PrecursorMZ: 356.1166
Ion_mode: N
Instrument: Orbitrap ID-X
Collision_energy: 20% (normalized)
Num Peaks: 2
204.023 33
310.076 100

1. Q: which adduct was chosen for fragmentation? [M+Cl]-
2. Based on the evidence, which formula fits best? C19H19N3O2
3. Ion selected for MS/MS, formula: C19H19ClN3O2-
4. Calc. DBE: 12
